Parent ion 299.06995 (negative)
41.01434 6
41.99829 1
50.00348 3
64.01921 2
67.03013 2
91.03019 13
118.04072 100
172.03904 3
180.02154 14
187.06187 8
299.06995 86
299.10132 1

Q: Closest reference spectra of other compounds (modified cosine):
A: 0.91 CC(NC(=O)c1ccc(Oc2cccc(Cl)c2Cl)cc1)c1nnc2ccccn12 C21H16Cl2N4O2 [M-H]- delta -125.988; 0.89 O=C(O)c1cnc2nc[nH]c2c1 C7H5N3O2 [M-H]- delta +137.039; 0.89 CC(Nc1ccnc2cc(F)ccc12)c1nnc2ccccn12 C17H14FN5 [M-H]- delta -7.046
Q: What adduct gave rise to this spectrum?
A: [M-H]-
Q: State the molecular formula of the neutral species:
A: C15H13ClN4O
Q: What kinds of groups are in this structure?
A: amide; benzene ring; pyridine; aryl chloride
Q: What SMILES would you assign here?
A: CC(NC(=O)c1ccc(Cl)cc1)c1nnc2ccccn12
Q: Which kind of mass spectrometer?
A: Orbitrap ID-X
Q: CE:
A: stepped or merged NCE 20/30/60
